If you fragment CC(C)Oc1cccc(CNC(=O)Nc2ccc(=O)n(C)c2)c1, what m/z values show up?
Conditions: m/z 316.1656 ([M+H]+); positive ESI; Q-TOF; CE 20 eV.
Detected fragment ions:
- 316.166 = 999 <C17H22N3O3+>
- 151.051 = 877 <C7H7N2O2+>
- 274.119 = 177 <C14H16N3O3+>
- 149.097 = 157 <C10H13O+>
- 125.072 = 81 <C6H9N2O+>
- 107.050 = 25 <C7H7O+>
- 166.124 = 24 <C10H16NO+>
CCS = 183.8
